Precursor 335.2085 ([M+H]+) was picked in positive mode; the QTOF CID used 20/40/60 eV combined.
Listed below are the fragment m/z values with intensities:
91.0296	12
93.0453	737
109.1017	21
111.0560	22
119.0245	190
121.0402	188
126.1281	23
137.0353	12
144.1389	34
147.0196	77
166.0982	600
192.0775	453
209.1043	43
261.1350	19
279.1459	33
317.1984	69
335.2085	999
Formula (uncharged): C17H26N4O3. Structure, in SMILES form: CN(C)C(=O)c1cc(NC(=O)NC2CC(C)(C)OC2(C)C)ccn1. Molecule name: N,N-dimethyl-4-{[(2,2,5,5-tetramethyloxolan-3-yl)carbamoyl]amino}pyridine-2-carboxamide.
